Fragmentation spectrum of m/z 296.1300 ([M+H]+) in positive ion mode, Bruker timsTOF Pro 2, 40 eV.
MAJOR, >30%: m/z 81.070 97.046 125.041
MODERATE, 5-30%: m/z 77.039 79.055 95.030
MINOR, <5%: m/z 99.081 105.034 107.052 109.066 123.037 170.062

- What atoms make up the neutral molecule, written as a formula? C15H18FNO4
- Structure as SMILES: O=C(COc1ccccc1F)NC1CCC(C(=O)O)CC1
